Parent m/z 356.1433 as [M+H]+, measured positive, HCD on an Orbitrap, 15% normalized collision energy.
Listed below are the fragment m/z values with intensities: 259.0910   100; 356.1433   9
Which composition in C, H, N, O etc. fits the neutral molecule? C16H22FN3O3S
What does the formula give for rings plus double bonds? 7
Groups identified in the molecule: sulfonamide; urea; benzene ring; aryl fluoride
Structure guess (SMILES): O=C(NC1CCC1)N1CCCN(S(=O)(=O)c2ccc(F)cc2)CC1
Identify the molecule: N-cyclobutyl-4-(4-fluorobenzenesulfonyl)-1,4-diazepane-1-carboxamide
